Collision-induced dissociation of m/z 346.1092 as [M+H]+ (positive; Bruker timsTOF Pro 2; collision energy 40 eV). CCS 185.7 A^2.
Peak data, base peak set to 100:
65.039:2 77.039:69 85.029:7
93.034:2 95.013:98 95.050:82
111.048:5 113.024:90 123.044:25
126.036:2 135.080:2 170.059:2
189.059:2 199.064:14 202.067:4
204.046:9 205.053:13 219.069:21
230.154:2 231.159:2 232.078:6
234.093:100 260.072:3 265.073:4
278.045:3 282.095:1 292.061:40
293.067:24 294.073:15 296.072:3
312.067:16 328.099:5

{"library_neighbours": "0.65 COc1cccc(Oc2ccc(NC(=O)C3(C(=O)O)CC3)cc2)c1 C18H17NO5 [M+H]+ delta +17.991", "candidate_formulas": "C18H16FNO5 (+1.9 ppm), C11H24NO7PS (+2.4 ppm), C13H17ClFN5O3 (+4.4 ppm), C14H12FN7O3 (+9.7 ppm); 78 CHNOPSFCl formulas within 10 ppm", "formula": "C18H16FNO5", "fragments": "293.067 C17H11NO4+; 292.061 C17H10NO4+; 234.093 C13H13FNO2+; 123.044 C7H7O2+; 113.024 C5H5O3+; 95.050 C6H7O+; 95.013 C5H3O2+; 77.039 C6H5+", "rdbe": "11", "smiles": "COc1ccccc1Oc1ccc(NC(=O)C2(C(=O)O)CC2)cc1F", "name": "1-{[3-fluoro-4-(2-methoxyphenoxy)phenyl]carbamoyl}cyclopropane-1-carboxylic acid"}
